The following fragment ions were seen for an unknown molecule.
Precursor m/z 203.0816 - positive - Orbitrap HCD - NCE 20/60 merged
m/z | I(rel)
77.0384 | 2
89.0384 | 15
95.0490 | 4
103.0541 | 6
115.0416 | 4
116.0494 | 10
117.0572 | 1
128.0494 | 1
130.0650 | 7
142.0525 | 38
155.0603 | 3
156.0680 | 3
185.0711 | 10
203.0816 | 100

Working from [M+H]+: M = 203.0816 - 1.0073 = 202.0743 Da.
5 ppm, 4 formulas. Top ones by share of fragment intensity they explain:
C11H10N2O2 +0.5 ppm, 100%
C8H14ClF3 +3.5 ppm, 0%
C6H13F3N2S -4.1 ppm, 0%
C6H11ClN6 +4.7 ppm, 2%
Assigning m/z 142.0525 as C9H6N2+ works for C11H10N2O2; the same peak has no subformula in C6H11ClN6.
Consensus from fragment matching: C11H10N2O2 (+0.5 ppm error, RDBE 8).
Identify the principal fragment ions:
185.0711 C11H9N2O+, loss of water (H2O)
142.0525 C9H6N2+, loss of C2H5O2
Our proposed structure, Cc1cc(C(=O)O)nn1-c1ccccc1, matches the formula C11H10N2O2.
